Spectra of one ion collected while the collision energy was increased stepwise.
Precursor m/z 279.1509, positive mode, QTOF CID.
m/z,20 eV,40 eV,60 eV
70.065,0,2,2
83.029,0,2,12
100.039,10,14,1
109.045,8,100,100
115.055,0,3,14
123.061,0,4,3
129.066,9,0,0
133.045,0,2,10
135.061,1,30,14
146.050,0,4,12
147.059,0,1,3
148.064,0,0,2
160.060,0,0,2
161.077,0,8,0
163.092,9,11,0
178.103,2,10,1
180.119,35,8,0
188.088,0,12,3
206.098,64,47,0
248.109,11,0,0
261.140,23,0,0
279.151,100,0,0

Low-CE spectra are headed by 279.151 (C15H20FN2O2+); high-CE spectra are headed by 109.045 (C7H6F+).
Adduct	[M+H]+
Formula	C15H19FN2O2
Smiles	CNC(=O)CC(=O)N1CCCC1Cc1ccc(F)cc1
